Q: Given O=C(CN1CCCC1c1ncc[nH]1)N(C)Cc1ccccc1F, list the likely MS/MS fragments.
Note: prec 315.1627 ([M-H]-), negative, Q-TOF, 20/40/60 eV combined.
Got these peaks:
TALL (above 30% of base peak): 148.088 [C8H10N3-] 176.082 [C9H10N3O-] 315.165 [C17H20FN4O-]
MEDIUM (5-30%): 93.045 [C5H5N2-] 95.032 [C6H4F-] 105.035 136.089 176.089
